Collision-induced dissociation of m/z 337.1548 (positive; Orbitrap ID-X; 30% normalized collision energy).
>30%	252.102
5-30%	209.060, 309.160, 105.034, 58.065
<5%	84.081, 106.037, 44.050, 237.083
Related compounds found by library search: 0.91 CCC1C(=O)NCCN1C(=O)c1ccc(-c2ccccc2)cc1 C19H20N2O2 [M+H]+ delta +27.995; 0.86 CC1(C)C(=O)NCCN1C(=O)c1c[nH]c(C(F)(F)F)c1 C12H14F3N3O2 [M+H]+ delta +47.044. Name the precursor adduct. [M+H]+. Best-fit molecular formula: C20H20N2O3. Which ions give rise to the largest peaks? 309.160 C19H21N2O2+; 252.102 C16H14NO2+; 209.060 C14H9O2+. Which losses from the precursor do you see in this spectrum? CO (carbon monoxide) to 309.160. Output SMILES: CC1(C)C(=O)NCCN1C(=O)c1ccc(C(=O)c2ccccc2)cc1.
